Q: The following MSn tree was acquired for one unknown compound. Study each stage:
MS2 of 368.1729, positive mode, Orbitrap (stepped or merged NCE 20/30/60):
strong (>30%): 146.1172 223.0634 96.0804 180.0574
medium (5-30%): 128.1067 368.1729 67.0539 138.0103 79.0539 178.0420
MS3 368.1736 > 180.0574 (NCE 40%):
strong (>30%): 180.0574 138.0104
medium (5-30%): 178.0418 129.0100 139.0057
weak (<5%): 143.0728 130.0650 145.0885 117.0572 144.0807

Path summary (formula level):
C18H27ClN3O3+ -(C8H16N2O3)-> C10H11ClN+
- Which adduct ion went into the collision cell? [M+H]+
- What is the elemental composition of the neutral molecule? C18H26ClN3O3
- Resolved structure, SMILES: COCC1(O)CCN(C(=O)NC2CCN(c3cccc(Cl)c3)C2)CC1
